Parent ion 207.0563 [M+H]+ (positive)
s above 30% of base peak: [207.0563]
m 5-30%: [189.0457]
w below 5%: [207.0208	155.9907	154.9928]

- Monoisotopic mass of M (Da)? 206.0492
- Candidate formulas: C10H7FN2O2 (-0.6 ppm), C11H11O2P (-3.1 ppm), C5H8ClFN6 (+3.5 ppm); 6 CHNOPSFCl formulas within 5 ppm
- Give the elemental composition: C10H7FN2O2
- Which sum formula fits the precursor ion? C10H8FN2O2+
- Ring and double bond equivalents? 8
- Proper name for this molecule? 1-(4-fluorophenyl)-1H-pyrazole-3-carboxylic acid
- Compound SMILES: O=C(O)c1ccn(-c2ccc(F)cc2)n1
- MS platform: Orbitrap ID-X
- Which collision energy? 20% (normalized)
